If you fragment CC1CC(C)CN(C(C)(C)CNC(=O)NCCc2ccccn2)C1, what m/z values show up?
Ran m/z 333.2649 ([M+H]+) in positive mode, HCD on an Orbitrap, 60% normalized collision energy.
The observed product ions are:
55.054   0.25 C4H7+, 69.070   0.03 C5H9+, 72.080   0.13 C4H10N+, 97.101   0.07 C7H13+, 106.065   0.84 C7H8N+, 114.127   1.00 C7H16N+, 115.086   0.04 C5H11N2O+, 149.071   0.23 C8H9N2O+, 211.181   0.05 C12H23N2O+
